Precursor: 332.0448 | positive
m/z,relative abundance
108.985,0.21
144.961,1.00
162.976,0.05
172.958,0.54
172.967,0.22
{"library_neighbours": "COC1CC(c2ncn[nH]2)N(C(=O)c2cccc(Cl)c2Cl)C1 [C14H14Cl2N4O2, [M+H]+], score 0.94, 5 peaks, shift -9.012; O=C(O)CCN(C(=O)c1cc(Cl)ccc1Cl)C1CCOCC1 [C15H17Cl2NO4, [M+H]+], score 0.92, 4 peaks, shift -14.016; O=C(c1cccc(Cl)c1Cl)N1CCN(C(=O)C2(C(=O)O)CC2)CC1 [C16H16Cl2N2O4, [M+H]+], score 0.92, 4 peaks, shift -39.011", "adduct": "[M+H]+", "neutral_mass": "331.0378", "candidate_formulas": "C14H15Cl2NO4 (-0.9 ppm), C12H7FN7O2P (-2.3 ppm), C12H14Cl2F3NO2 (+6.5 ppm); 87 CHNOPSFCl formulas within 10 ppm", "formula": "C14H15Cl2NO4", "smiles": "O=C(O)CN(C(=O)c1cccc(Cl)c1Cl)C1CCOCC1", "instrument": "Bruker timsTOF Pro 2", "collision_energy": "60 eV", "ccs": "166.8"}
